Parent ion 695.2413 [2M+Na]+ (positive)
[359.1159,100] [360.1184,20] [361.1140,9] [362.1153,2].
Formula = C15H20N4O3S
Instrument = Bruker timsTOF Pro 2
Collision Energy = 20 eV
Ccs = 250.3
